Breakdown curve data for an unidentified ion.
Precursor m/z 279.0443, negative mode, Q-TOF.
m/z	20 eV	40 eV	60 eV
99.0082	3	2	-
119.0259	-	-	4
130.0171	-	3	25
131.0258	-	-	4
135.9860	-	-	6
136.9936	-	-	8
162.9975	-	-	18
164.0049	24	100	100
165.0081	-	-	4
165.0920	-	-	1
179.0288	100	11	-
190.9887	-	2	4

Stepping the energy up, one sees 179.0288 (C8H7N2OS-) lose its lead to 164.0049 (C7H4N2OS-).
Adduct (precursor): [M-H]-
Which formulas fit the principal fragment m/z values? 179.0288 C8H7N2OS-, 164.0049 C7H4N2OS-, 162.9975 C7H3N2OS-
Proposed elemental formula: C12H12N2O4S
Enter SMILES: COc1ccc2nc(NC(=O)CCC(=O)O)sc2c1
